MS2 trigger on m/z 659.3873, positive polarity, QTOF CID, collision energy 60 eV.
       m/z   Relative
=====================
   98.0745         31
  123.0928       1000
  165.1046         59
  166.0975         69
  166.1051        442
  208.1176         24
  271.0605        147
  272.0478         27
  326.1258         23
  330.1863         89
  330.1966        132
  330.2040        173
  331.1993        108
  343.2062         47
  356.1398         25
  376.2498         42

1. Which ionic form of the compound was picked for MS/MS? [2M+H]+
2. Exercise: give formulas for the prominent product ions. 166.0975 C8H12N3O+, 98.0745 C6H10O+
3. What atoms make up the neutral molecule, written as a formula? C19H24FN3O
4. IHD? 9
5. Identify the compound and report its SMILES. Cc1n[nH]c(C)c1C(C)CC(=O)N1CCc2cc(F)ccc2C1C
